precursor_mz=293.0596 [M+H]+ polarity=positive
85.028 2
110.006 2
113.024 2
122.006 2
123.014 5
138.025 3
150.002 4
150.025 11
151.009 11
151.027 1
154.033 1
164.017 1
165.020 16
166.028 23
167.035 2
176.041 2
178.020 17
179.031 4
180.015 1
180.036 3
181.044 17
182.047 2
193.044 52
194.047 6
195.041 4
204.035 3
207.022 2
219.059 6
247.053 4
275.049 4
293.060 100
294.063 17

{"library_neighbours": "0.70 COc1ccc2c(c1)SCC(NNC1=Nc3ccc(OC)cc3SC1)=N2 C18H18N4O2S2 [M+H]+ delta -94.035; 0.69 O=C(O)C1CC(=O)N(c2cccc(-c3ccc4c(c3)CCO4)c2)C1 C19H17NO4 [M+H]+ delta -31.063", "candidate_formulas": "C13H18ClFS2 (+0.3 ppm), C7H11F3N2O7 (+1.7 ppm), C13H12N2O4S (+1.9 ppm), C7H12ClF3N4O3 (-9.2 ppm); 63 CHNOPSFCl formulas within 10 ppm", "formula": "C13H12N2O4S", "fragments": "193.044 C9H9N2OS+, 181.044 C8H9N2OS+, 178.020 C8H6N2OS+", "groups": "carboxylic acid, lactam, methoxy, benzene ring, thiazole", "smiles": "COc1ccc2nc(N3CC(C(=O)O)CC3=O)sc2c1", "instrument": "Bruker timsTOF Pro 2", "collision_energy": "20/40/60 eV combined", "ccs": "161.9"}
